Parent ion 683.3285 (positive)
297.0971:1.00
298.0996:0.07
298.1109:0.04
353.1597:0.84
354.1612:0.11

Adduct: [2M+Na]+
Neutral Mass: 330.1692
Formula: C17H22N4O3
Fragments: 297.0971 C15H13N4O3+
Name: 4-(1-tert-butyl-1H-1,2,4-triazole-3-carbonyl)-6-methoxy-2-methyl-3,4-dihydro-2H-1,4-benzoxazine
Smiles: COc1ccc2c(c1)N(C(=O)c1ncn(C(C)(C)C)n1)CC(C)O2
Instrument: Bruker timsTOF Pro 2
Collision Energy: 60 eV
Ccs: 291.5
